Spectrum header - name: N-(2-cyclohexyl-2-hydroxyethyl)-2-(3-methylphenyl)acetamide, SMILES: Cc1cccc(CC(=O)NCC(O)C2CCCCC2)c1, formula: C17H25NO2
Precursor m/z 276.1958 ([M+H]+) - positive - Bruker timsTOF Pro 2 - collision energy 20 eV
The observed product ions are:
#m/e;I;ion
126.128;100;C8H16N+
258.186;60;C17H24NO+
134.097;34;C9H12N+
150.092;33;C9H12NO+
105.070;30;C8H9+
109.102;14;C8H13+
144.139;11;C8H18NO+
276.196;11;C17H26NO2+
162.092;10;C10H12NO+
67.055;2;C5H7+
Ion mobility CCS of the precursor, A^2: 170.5
